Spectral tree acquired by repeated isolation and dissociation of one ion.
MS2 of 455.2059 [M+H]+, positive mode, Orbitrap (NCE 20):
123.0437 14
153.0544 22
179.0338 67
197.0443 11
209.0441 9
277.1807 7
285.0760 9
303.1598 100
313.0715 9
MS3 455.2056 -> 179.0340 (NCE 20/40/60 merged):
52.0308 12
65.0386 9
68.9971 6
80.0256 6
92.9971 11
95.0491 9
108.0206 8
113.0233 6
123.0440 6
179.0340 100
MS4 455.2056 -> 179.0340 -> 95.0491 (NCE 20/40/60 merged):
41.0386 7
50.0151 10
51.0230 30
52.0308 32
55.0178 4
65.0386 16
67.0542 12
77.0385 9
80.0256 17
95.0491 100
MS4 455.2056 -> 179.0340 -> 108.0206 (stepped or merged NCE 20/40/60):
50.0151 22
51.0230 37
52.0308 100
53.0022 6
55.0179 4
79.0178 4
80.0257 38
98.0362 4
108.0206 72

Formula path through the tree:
C26H31O7+ -(C17H24O3)-> C9H7O4+ -(C3O3)-> C6H7O+
C26H31O7+ -(C17H24O3)-> C9H7O4+ -(C3H3O2)-> C6H4O2+
From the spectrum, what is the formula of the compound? C26H30O7. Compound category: Flavans. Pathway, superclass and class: Shikimates and Phenylpropanoids / Flavonoids / Dihydroflavonols. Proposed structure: C=C(C)C(CC=C(C)C)Cc1c(O)cc(OC)c2c1OC(c1ccc(O)cc1O)C(O)C2=O. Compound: Kushenol I.
